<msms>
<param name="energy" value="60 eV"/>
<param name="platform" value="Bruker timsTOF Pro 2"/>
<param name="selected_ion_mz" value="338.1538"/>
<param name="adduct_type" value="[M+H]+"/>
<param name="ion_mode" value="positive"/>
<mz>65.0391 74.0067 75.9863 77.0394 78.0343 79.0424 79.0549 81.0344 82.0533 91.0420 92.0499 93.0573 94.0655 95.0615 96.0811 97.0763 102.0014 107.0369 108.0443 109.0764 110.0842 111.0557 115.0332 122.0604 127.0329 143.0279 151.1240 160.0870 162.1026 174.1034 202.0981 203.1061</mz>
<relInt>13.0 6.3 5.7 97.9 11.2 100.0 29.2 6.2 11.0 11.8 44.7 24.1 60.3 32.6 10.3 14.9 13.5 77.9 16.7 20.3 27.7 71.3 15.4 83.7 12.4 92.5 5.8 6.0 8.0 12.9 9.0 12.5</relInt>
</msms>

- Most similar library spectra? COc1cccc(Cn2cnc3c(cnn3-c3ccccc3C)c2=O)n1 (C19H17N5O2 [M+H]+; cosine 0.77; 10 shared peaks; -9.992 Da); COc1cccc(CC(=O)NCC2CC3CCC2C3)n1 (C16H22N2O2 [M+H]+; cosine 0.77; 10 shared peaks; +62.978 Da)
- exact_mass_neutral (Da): 337.1460
- Formula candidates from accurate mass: C16H23N3O3S (+1.5 ppm), C15H28ClNO3S (-3.9 ppm), C13H19N7O4 (-9.9 ppm); 48 CHNOPSFCl formulas within 10 ppm
- Write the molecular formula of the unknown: C16H23N3O3S
- Contained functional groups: sulfone; methoxy; pyridine; imidazole
- 2D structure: CCCCn1c(S(=O)(=O)Cc2cccc(OC)n2)nc(C)c1C
